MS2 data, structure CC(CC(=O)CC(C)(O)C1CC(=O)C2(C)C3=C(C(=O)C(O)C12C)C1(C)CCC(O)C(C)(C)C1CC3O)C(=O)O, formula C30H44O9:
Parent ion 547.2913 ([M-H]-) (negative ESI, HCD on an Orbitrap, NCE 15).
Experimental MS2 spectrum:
strong (over 30%): 129.0550 [C6H9O3-] | medium (5 to 30%): 417.2277 [C24H33O6-], 529.2800 [C30H41O8-] | weak (up to 5%): 399.2177 [C24H31O5-]
